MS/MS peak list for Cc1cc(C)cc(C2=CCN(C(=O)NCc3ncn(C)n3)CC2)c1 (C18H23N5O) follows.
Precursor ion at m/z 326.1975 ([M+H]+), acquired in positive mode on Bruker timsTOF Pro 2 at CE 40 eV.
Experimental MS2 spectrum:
185.0968/17%; 171.1175/46%; 159.1174/12%; 156.0943/95%; 155.0861/7%; 143.0861/27%; 142.0780/14%; 141.0703/15%; 139.0621/30%; 128.0630/8%; 113.0828/10%; 96.0559/100%
CCS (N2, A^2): 190.8
